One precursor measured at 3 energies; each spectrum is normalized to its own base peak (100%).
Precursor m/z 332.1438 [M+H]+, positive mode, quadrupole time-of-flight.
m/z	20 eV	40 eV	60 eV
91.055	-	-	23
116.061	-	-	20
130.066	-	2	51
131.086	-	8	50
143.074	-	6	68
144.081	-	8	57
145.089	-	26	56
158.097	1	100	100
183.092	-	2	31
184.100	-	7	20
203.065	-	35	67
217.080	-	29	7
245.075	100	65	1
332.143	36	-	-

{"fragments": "245.075 C13H13N2OS+, 217.080 C12H13N2S+, 203.065 C11H11N2S+, 91.055 C7H7+", "formula": "C17H21N3O2S", "smiles": "Cc1cc(C)cc(-n2ccnc2SCC(=O)N2CCOCC2)c1"}
